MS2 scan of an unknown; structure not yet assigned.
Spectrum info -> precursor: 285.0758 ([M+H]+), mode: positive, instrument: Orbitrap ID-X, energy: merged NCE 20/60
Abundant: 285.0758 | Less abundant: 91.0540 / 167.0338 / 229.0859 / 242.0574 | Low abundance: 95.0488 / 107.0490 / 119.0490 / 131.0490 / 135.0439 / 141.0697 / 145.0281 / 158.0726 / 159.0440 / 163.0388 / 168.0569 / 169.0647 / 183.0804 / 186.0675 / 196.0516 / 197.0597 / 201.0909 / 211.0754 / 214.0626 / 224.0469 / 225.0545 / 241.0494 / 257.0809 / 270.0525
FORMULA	C16H12O5
NAME	Prunetin
SMILES	COc1cc(O)c2c(=O)c(-c3ccc(O)cc3)coc2c1
